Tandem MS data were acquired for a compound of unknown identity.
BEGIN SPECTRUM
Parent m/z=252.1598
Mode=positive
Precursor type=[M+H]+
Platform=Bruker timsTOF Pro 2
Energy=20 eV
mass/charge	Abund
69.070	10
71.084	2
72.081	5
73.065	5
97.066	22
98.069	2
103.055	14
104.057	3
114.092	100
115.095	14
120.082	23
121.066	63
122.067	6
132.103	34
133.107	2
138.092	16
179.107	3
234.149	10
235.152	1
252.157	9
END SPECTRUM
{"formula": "C14H21NO3", "smiles": "c1cccc(C(CO)NC(=O)CC(O)C(C)C)c1"}
